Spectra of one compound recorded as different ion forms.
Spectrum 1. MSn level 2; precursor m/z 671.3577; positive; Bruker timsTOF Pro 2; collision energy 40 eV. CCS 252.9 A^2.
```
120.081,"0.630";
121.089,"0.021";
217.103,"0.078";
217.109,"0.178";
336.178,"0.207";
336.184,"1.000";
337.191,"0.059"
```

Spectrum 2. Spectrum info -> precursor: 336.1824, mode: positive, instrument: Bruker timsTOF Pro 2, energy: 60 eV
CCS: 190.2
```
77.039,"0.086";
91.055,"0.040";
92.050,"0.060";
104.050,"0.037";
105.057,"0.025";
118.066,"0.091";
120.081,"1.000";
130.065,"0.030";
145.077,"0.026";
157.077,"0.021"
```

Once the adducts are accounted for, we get 335.1752 from 671.3577 as [2M+H]+; 335.1751 from 336.1824 as [M+H]+.
1. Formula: C19H21N5O
2. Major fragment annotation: from the [M+H]+ precursor, 120.081 C8H10N+, 118.066 C8H8N+, 92.050 C6H6N+, 91.055 C7H7+, 77.039 C6H5+
3. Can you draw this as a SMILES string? Cc1cnccc1CCNC(=O)Nc1cnn(-c2ccccc2)c1C
